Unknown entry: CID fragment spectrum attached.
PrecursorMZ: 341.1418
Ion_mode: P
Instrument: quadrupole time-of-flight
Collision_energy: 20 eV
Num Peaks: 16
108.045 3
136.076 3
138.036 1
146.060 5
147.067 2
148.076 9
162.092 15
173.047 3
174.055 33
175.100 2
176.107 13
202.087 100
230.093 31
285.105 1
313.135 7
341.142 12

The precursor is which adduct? [M+H]+
Elemental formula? C18H17FN4O2
Connectivity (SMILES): CCOc1ccc(-n2nnc(C(=O)Nc3ccc(F)cc3)c2C)cc1
Best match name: 1-(4-ethoxyphenyl)-N-(4-fluorophenyl)-5-methyl-1H-1,2,3-triazole-4-carboxamide
